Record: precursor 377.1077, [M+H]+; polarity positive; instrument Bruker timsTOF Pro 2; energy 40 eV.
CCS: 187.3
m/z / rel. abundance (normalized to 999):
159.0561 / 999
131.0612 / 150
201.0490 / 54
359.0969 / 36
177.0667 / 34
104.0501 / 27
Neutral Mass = 376.0994
Formula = C20H16N4O2S
Fragments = 359.0969 C20H15N4OS+, 201.0490 C11H9N2S+, 159.0561 C9H7N2O+, 131.0612 C8H7N2+
Smiles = Cc1cccc2nc(C(=O)Nc3cccc(NC(=O)c4cccs4)c3)cn12
